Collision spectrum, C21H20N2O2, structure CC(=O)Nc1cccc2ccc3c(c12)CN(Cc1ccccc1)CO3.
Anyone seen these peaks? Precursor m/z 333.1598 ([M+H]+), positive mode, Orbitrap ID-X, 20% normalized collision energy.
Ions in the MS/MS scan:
- major: 120.0808 [C8H10N+],214.0865 [C13H12NO2+],333.1599 [C21H21N2O2+]
- moderate: 91.0543 [C7H7+],172.0759 [C11H10NO+],184.0759 [C12H10NO+]
